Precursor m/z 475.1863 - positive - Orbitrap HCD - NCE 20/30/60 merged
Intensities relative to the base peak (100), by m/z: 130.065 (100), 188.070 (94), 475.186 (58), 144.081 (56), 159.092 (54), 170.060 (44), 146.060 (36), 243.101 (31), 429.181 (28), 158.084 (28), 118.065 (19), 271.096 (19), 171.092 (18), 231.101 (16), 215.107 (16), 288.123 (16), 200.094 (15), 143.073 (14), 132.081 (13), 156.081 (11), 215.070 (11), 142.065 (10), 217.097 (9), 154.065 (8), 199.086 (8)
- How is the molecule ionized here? [M+H]+
- Assign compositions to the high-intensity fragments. 188.070 C11H10NO2+; 144.081 C10H10N+; 130.065 C9H8N+
- Which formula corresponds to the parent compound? C27H26N2O6
- Sum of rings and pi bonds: 16
- Tentative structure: Cc1cc(OCC(=O)NC(Cc2c[nH]c3ccccc23)C(=O)O)c2c3c(c(=O)oc2c1)CCCC3
- What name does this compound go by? EiM07-17269
